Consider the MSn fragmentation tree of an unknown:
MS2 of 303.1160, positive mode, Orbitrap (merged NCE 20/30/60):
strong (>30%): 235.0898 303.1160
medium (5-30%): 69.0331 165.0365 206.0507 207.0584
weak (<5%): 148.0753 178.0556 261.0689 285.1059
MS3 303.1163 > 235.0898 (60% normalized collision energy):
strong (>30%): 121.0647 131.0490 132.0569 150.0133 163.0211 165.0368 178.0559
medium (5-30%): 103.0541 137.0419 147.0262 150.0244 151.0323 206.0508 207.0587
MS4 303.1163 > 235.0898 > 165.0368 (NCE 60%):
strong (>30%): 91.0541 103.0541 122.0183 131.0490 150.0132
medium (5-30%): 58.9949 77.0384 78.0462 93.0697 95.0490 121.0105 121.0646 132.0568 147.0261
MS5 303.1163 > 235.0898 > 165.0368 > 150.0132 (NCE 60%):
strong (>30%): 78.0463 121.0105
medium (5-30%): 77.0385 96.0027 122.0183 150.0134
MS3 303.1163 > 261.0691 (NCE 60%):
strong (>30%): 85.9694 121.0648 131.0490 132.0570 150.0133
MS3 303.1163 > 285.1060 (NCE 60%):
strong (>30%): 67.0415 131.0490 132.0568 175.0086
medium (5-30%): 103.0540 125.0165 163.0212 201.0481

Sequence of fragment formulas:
C16H19N2O2S+ -(C4H4O)-> C12H15N2OS+
C16H19N2O2S+ -(C3H6)-> C13H13N2O2S+
C16H19N2O2S+ -(H2O)-> C16H17N2OS+
Q: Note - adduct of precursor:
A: [M+H]+
Q: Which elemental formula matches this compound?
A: C16H18N2O2S
Q: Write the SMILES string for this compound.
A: CCOc1ccc(-c2nc(NC(=O)C3CC3)sc2C)cc1
